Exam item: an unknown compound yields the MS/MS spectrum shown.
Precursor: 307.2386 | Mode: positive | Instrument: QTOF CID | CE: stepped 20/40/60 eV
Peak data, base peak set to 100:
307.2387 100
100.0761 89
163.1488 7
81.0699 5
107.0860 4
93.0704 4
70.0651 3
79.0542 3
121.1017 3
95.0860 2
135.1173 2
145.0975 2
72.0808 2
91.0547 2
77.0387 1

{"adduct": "[M+H]+", "neutral_mass": "306.2307", "precursor_ion": "C18H31N2O2+", "diagnostic_ions": "100.0761 = methylene-morpholinium", "formula": "C18H30N2O2", "groups": "amide; tertiary amine; morpholine", "smiles": "CC(NC(=O)CN1CCOCC1)C12CC3CC(CC(C3)C1)C2"}
